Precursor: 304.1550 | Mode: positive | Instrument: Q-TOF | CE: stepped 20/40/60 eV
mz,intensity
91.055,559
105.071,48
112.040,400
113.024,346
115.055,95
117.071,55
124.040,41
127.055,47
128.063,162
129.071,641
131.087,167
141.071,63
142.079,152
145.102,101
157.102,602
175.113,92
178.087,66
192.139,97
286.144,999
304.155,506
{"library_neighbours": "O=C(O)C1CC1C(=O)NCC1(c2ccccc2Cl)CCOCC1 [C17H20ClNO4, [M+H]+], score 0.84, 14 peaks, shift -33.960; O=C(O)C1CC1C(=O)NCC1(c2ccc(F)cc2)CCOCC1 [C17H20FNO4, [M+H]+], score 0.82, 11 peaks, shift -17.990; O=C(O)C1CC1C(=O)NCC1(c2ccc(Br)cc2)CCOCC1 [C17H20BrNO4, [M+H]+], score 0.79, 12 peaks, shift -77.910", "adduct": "[M+H]+", "formula": "C17H21NO4", "groups": "carboxylic acid, amide, benzene ring", "smiles": "O=C(O)C1CC1C(=O)NCC1(c2ccccc2)CCOCC1"}
